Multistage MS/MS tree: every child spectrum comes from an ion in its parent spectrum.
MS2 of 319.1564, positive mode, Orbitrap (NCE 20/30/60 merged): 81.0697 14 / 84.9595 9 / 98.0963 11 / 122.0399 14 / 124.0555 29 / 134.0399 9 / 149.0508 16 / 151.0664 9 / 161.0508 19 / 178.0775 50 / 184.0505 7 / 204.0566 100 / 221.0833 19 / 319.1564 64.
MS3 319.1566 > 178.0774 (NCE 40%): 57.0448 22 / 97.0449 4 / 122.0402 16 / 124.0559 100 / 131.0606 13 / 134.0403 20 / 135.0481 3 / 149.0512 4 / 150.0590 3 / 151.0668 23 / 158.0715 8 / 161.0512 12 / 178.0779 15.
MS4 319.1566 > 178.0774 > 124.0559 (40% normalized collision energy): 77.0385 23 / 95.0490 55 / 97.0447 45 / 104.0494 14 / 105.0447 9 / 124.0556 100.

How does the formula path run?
C16H20FN4O2+ -(C7H11NO2)-> C9H9FN3+ -(C2H2N2)-> C7H7FN+
Which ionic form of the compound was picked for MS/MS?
[M+H]+
What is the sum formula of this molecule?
C16H19FN4O2
SMILES:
O=C(Nc1cnn(-c2ccccc2F)c1)NC1CCC(O)CC1
What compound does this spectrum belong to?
3-[1-(2-fluorophenyl)-1H-pyrazol-4-yl]-1-[(1r,4r)-4-hydroxycyclohexyl]urea
